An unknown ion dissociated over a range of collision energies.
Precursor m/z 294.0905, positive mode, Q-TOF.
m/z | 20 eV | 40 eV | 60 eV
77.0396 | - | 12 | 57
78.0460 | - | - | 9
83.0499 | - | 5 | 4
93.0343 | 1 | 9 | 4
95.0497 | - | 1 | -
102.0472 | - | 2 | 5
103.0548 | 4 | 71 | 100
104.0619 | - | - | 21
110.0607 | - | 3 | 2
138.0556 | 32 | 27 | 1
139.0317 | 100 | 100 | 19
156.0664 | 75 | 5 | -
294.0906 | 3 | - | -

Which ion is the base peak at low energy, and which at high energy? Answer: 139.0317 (C8H8Cl+) and 103.0548 (C8H7+), respectively.
1. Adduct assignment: [M+H]+
2. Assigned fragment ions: 156.0664 C7H10NO3+, 139.0317 C8H8Cl+, 138.0556 C7H8NO2+, 103.0548 C8H7+, 77.0396 C6H5+
3. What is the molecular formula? C15H16ClNO3
4. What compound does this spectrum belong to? N-[(1R)-1-(4-chlorophenyl)ethyl]-5-(hydroxymethyl)-3-methylfuran-2-carboxamide
5. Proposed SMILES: c1(CO)cc(C)c(C(=O)NC(C)c2ccc(Cl)cc2)o1
